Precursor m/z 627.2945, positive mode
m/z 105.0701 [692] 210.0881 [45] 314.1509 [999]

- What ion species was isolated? [2M+H]+
- Determine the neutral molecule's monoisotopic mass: 313.1426
- State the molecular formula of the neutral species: C17H19N3O3
- Assigned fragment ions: 314.1509 C17H20N3O3+, 210.0881 C9H12N3O3+, 105.0701 C8H9+
- Candidate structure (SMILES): COC(=O)N1CCc2nn(Cc3ccc(C)cc3)c(=O)cc2C1
- MS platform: Bruker timsTOF Pro 2
- CE: 20/40/60 eV combined
- CCS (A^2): 246.7
